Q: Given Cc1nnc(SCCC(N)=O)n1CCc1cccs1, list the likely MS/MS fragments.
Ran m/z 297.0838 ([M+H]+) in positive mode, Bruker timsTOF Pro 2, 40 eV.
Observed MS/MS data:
m/z 77.039=6 | 111.026=100 | 113.022=5 | 116.028=23 | 226.047=5.
CCS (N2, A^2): 158.9
